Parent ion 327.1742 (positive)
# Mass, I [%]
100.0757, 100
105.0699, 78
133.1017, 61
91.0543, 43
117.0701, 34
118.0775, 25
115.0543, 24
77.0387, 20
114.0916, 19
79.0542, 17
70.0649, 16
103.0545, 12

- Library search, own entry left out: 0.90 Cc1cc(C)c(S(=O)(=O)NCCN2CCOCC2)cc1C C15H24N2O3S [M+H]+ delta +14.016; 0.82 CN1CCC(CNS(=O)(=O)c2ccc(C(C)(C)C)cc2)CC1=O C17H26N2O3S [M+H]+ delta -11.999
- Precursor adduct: [M+H]+
- Which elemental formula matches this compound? C16H26N2O3S
- SMILES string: Cc1cc(C)c(C)c(S(=O)(=O)NCCN2CCOCC2)c1C
- Instrument: Bruker timsTOF Pro 2
- Collision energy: 60 eV
- Collision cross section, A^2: 175.2
